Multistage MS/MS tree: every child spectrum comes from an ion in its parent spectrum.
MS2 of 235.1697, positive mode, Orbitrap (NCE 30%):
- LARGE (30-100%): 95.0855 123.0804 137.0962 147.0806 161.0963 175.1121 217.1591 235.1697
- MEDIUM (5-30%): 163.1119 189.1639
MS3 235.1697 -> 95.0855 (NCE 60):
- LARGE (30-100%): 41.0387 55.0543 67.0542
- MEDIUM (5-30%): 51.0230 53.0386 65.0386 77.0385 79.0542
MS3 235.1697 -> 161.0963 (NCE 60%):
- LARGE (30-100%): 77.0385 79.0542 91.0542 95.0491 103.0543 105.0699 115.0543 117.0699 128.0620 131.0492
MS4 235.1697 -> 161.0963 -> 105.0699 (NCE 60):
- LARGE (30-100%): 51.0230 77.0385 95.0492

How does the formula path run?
C15H23O2+ -(C8H12O2)-> C7H11+
C15H23O2+ -(C4H10O)-> C11H13O+ -(C3H4O)-> C8H9+
{"adduct": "[M+H]+", "formula": "C15H22O2", "np_class": "Terpenoids; Sesquiterpenoids; Eremophilane sesquiterpenoids", "name": "Isopetasol", "smiles": "CC(C)=C1CC2(C)C(=CC1=O)CCC(O)C2C", "reported_from": "Petasites pyrenaicus, Petasites hybridus, Petasites fragrans, Petasites formosanus"}
